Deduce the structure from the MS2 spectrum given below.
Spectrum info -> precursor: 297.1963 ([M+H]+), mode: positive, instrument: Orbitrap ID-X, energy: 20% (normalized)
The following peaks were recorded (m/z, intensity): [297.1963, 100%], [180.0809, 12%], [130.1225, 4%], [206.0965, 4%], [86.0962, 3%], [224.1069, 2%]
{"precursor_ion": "C19H25N2O+", "formula": "C19H24N2O", "groups": "alcohol; tertiary amine; benzene ring; indole", "smiles": "CCN(CC)CC(O)Cn1c2ccccc2c2ccccc21"}
